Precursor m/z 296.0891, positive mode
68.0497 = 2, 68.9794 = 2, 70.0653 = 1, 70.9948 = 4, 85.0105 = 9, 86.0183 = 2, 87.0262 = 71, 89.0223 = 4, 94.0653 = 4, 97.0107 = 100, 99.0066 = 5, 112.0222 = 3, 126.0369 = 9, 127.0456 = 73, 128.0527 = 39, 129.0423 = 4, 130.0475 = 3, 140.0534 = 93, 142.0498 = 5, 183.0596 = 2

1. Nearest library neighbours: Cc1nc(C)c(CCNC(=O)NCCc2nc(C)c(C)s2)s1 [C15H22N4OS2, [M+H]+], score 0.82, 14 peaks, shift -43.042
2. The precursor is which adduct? [M+H]+
3. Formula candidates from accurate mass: C13H17N3OS2 (+1.8 ppm), C8H9F4N7O (+4.6 ppm), C12H14ClN5O2 (-6.0 ppm); 45 CHNOPSFCl formulas within 10 ppm
4. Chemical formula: C13H17N3OS2
5. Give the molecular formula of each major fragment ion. 140.0534 C7H10NS+; 128.0527 C6H10NS+; 127.0456 C6H9NS+; 126.0369 C6H8NS+; 97.0107 C5H5S+; 85.0105 C4H5S+
6. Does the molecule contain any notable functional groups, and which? urea; thiophene; thiazole
7. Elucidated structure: Cc1nc(CCNC(=O)NCc2cccs2)sc1C
8. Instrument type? Bruker timsTOF Pro 2
9. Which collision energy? 60 eV
10. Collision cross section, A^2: 166.5
